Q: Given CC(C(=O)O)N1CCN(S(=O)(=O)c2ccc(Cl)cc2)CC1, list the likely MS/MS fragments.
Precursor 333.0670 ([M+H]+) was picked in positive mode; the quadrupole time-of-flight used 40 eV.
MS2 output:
strong (>30%): 113.1080 287.0625
medium (5-30%): 72.0815 84.0687 84.0817 97.0768 99.0923 111.0925 112.1000
weak (<5%): 116.0715
